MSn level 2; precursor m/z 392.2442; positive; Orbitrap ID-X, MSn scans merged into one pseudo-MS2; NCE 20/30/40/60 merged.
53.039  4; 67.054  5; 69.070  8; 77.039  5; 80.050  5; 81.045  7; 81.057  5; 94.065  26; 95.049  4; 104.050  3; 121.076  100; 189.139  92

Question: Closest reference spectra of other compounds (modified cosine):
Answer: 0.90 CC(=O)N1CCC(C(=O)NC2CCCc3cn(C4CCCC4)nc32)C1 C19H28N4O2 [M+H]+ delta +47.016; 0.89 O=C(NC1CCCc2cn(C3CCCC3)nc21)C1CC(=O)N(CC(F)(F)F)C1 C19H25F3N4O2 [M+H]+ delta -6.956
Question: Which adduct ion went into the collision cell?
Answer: [M+H]+
Question: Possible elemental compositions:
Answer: C23H29N5O (-0.7 ppm), C20H38FNOS2 (-2.5 ppm), C20H30FN5O2 (-3.7 ppm), C12H31F2N7O5 (+3.7 ppm), C21H34N3O2P (-5.0 ppm); 17 CHNOPSFCl formulas within 5 ppm
Question: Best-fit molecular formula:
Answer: C23H29N5O
Question: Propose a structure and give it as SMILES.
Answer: CC(C)(C#N)c1ccc(NC(=O)NC2CCCc3cn(C4CCCC4)nc32)cc1
